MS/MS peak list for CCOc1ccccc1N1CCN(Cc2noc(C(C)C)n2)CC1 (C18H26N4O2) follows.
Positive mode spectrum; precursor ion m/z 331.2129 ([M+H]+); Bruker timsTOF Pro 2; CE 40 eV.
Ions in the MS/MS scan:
above 30% of base peak at m/z 204.126 [C12H16N2O+].
5-30% at m/z 70.066 [C4H8N+]	134.061 [C8H8NO+]	148.076 [C9H10NO+]	160.076 [C10H10NO+]	175.088 [C10H11N2O+]	176.105	191.118 [C11H15N2O+]	219.150 [C13H19N2O+].
below 5% at m/z 106.066 [C7H8N+]	120.045 [C7H6NO+]	146.084 [C9H10N2+]	162.087	189.103 [C11H13N2O+]	190.111 [C11H14N2O+].
Collision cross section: 184.1
